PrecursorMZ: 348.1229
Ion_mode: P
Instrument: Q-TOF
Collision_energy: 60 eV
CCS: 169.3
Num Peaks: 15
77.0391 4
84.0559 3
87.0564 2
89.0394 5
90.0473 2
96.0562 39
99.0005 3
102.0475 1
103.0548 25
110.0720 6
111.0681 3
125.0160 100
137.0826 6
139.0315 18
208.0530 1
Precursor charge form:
[M+H]+
Exact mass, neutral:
347.1149
Which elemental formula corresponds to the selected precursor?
C16H19ClN5O2+
Fragment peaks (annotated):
139.0315 C8H8Cl+; 137.0826 C6H9N4+; 125.0160 C7H6Cl+; 110.0720 C5H8N3+; 103.0548 C8H7+; 96.0562 C4H6N3+; 89.0394 C7H5+; 77.0391 C6H5+
m/z 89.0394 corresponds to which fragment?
C7H5+
Empirical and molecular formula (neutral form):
C16H18ClN5O2
Functional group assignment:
amide; benzene ring; aryl chloride
SMILES:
Clc1ccc(CCC(=O)N2Cc3nnc(C)n3CC2C(N)=O)cc1
